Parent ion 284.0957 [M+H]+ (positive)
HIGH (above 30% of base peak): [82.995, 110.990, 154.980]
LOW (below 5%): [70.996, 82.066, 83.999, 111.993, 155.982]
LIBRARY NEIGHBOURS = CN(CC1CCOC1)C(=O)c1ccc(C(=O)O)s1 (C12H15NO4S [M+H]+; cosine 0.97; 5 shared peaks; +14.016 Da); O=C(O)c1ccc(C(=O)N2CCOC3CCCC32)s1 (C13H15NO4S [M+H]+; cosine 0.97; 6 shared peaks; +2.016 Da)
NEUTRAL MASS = 283.0878
CANDIDATE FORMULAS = C11H11F2N5O2 (+1.2 ppm), C13H17NO4S (+2.1 ppm), C14H10FN5O (+5.2 ppm); 27 CHNOPSFCl formulas within 10 ppm
FORMULA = C13H17NO4S
FRAGMENTS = 154.980 C6H3O3S+; 110.990 C5H3OS+; 82.995 C4H3S+
GROUPS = carboxylic acid; amide; pyrrolidine; thiophene
SMILES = CCOCC1CCN(C(=O)c2ccc(C(=O)O)s2)C1
INSTRUMENT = Bruker timsTOF Pro 2
COLLISION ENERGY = 60 eV
CCS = 162.1
